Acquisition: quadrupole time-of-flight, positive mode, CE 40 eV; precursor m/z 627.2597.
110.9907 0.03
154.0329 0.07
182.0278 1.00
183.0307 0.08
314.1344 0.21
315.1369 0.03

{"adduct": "[2M+H]+", "formula": "C14H20FN3O2S", "smiles": "N1(C(=O)CN(C)C(=O)c2ccsc2)CCNCC(C)(F)C1"}
